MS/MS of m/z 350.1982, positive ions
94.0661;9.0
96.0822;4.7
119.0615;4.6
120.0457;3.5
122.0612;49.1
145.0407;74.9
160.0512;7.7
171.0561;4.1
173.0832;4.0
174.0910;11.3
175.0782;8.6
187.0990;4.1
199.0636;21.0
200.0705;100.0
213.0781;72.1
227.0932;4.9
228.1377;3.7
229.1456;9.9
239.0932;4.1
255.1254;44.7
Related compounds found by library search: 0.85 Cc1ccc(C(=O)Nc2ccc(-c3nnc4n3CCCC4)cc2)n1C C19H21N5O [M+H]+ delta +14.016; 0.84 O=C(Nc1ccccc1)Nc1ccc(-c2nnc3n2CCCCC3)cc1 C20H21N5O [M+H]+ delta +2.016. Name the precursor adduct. [M+H]+. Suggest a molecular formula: C20H23N5O. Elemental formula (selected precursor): C20H24N5O+. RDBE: 12. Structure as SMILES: Cc1ccn(C)c1C(=O)Nc1ccc(-c2nnc3n2CCCCC3)cc1. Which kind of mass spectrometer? Bruker timsTOF Pro 2. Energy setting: 60 eV. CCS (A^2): 194.0.
